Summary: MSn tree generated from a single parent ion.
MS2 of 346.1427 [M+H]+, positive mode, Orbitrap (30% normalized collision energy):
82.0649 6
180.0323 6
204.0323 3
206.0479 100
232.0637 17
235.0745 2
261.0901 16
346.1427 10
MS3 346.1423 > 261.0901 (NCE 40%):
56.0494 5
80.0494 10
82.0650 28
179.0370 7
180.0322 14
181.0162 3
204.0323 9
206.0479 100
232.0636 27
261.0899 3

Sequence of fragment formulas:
C17H21ClN5O+ -(C4H7NO)-> C13H14ClN4+
Formula	C17H20ClN5O
Smiles	C1CN(c2ccc3cc(Cl)cnc3n2)CCN1CC(=O)NC1CC1
Name	2-[4-(6-chloro-1,8-naphthyridin-2-yl)piperazin-1-yl]-N-cyclopropylacetamide
